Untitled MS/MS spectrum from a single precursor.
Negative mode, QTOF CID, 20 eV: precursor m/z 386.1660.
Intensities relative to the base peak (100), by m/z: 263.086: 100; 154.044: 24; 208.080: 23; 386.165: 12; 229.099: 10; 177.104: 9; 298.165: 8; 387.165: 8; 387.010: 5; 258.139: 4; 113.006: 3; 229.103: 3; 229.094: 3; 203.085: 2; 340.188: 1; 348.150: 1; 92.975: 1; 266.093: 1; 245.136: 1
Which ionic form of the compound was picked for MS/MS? [M-H]-. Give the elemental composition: C19H25N5O2S. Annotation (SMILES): C=CCn1c(C)nnc1SC(C)C(=O)NCC(=O)Nc1c(C)cccc1C.
